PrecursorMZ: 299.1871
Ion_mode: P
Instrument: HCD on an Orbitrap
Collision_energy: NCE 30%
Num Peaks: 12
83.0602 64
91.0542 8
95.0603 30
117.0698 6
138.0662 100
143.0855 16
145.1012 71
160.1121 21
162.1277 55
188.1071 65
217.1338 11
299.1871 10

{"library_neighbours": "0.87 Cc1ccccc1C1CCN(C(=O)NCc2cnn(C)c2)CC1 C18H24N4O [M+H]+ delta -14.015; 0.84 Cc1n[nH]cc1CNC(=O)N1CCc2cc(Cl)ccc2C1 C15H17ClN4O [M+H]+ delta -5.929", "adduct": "[M+H]+", "candidate_formulas": "C17H22N4O (+1.6 ppm), C9H26N6O3S (+3.7 ppm), C15H27N2O2P (-4.0 ppm); 8 CHNOPSFCl formulas within 5 ppm", "formula": "C17H22N4O", "precursor_ion": "C17H23N4O+", "diagnostic_ions": "91.0542 = benzyl/tropylium", "groups": "urea, benzene ring, pyrrolidine, pyrazole", "name": "3-benzyl-N-[(1-methyl-1H-pyrazol-5-yl)methyl]pyrrolidine-1-carboxamide", "smiles": "Cn1nccc1CNC(=O)N1CCC(Cc2ccccc2)C1"}
